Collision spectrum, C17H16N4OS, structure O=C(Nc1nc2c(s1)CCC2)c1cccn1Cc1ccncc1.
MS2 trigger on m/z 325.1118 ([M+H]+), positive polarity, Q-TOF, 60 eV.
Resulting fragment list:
strong (above 30% of base peak): 92.0504, 130.0660, 156.0688, 157.0762, 184.0637, 185.0712
medium (5-30%): 103.0551, 117.0582, 129.0576, 140.0501, 141.0500, 142.0532, 155.0610, 158.0606, 168.0689, 183.0561
Collision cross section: 180.5
